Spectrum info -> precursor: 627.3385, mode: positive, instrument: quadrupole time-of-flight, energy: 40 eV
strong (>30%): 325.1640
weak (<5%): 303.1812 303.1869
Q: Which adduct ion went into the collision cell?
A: [2M+Na]+
Q: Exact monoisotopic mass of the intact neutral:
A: 302.1743
Q: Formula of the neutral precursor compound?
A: C16H22N4O2
